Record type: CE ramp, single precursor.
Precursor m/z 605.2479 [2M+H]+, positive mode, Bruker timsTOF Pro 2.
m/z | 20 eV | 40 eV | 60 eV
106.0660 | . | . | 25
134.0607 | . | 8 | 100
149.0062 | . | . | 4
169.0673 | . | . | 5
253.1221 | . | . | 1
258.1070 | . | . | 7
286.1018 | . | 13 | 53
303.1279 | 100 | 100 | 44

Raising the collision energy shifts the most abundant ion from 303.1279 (C15H19N4OS+) to 134.0607 (C8H8NO+).
{"fragments": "303.1279 C15H19N4OS+, 286.1018 C15H16N3OS+, 134.0607 C8H8NO+, 106.0660 C7H8N+", "formula": "C15H18N4OS", "name": "4-({5H,6H,7H,8H,9H-[1,2,4]triazolo[4,3-a]azepin-3-ylsulfanyl}methyl)benzamide", "smiles": "O=C(N)c1ccc(CSc2nnc3n2CCCCC3)cc1"}
